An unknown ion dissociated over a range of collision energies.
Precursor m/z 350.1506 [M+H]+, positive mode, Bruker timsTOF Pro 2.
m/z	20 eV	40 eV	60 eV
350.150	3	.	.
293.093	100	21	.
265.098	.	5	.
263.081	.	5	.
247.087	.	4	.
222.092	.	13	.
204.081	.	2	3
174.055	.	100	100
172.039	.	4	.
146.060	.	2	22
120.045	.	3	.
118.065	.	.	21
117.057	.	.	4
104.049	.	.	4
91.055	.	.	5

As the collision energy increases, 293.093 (C17H13N2O3+) gives way to 174.055 (C10H8NO2+) as the dominant ion.
Q: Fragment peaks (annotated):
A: 293.093 C17H13N2O3+; 222.092 C15H12NO+; 174.055 C10H8NO2+; 146.060 C9H8NO+; 118.065 C8H8N+
Q: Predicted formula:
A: C20H19N3O3
Q: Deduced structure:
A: c1cc(NC(=O)c2ccc3c(c2)CCC(=O)N3)cc(C(=O)NC2CC2)c1
